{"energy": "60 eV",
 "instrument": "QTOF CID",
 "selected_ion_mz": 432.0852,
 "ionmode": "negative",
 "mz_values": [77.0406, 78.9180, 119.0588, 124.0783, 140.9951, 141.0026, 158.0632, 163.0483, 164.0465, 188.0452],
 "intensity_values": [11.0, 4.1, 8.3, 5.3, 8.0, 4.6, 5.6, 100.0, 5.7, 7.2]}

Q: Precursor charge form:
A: [M+HCOO]-
Q: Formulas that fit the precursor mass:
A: C16H16F3N3O3S (+1.4 ppm), C13H15ClF5N5O (-4.0 ppm), C13H14F5N3O5 (+4.2 ppm), C14H23Cl2NO7 (+4.8 ppm), C18H14F5NO3 (-6.2 ppm); 165 CHNOPSFCl formulas within 10 ppm
Q: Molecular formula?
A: C16H16F3N3O3S
Q: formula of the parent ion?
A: C17H17F3N3O5S-
Q: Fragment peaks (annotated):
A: 188.0452 C7H5F3N3-, 163.0483 C6H6F3N2-
Q: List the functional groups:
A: amide; sulfone; benzene ring; pyrazole; trifluoromethyl
Q: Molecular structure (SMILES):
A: c1(C(F)(F)F)c(C(=O)N2CCS(=O)(=O)c3ccccc3C2)cnn1CC
Q: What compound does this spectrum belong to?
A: 4-[1-ethyl-5-(trifluoromethyl)-1H-pyrazole-4-carbonyl]-2,3,4,5-tetrahydro-1lambda6,4-benzothiazepine-1,1-dione
